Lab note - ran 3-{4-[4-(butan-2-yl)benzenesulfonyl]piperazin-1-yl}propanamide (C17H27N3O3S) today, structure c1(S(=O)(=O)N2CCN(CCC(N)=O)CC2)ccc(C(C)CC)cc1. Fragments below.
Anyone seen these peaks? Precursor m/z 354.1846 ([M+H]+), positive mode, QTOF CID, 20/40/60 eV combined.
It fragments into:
295.1475:1000;354.1849:463;97.0766:343;297.1464:73;91.0549:56;133.1017:49;105.0707:38;83.0607:33;70.0653:20
Collision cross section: 192.8
